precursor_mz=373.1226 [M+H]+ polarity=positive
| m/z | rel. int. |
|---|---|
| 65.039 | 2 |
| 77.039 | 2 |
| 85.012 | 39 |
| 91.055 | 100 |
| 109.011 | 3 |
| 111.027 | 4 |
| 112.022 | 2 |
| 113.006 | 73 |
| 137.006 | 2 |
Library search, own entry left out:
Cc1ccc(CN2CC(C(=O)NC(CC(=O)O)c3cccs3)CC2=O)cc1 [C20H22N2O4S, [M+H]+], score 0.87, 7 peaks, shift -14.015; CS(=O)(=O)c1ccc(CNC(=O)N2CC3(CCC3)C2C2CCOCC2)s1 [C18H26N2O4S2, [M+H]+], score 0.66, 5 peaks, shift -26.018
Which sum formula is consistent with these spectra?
C19H20N2O4S
Formula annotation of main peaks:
111.027 C6H7S+, 109.011 C6H5S+, 91.055 C7H7+, 85.012 C4H5S+
Candidate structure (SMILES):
O=C(O)CC(NC(=O)C1CC(=O)N(Cc2ccccc2)C1)c1cccs1
MS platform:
Bruker timsTOF Pro 2
Collision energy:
60 eV
Collision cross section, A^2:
186.9
